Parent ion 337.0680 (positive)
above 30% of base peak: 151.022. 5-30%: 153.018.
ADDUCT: [M+H]+
CANDIDATE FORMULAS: C15H16N2O3S2 (+1.5 ppm), C7H15ClF2N6O3S (+7.2 ppm), C13H5FN10O (-7.3 ppm), C8H21N2O6PS2 (+8.5 ppm), C13H15F3N2OS2 (+8.7 ppm); 113 CHNOPSFCl formulas within 10 ppm
FORMULA: C15H16N2O3S2
PRECURSOR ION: C15H17N2O3S2+
FRAGMENTS: 151.022 C8H7OS+
SMILES: CS(=O)(=O)Nc1ccccc1NC(=O)c1cc2c(s1)CCC2
INSTRUMENT: Bruker timsTOF Pro 2
COLLISION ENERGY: 20 eV
CCS: 175.3
